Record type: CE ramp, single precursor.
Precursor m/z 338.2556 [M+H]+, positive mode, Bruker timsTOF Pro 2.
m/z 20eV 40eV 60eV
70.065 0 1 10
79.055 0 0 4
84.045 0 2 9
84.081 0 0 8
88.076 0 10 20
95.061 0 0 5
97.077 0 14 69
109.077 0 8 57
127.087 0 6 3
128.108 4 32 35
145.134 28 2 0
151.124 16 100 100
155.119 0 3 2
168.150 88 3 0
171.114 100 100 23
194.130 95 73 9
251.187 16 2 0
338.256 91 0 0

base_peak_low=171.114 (C8H15N2O2+); base_peak_high=151.124 (C9H15N2+)
Q: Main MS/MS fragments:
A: 251.187 C13H23N4O+, 194.130 C10H16N3O+, 171.114 C8H15N2O2+, 168.150 C9H18N3+, 151.124 C9H15N2+, 145.134 C7H17N2O+, 128.108 C7H14NO+, 109.077 C6H9N2+
Q: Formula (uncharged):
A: C17H31N5O2
Q: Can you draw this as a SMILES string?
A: Cc1cc(C)n(CC(C)CNC(=O)NCC(C)N2CCOCC2)n1
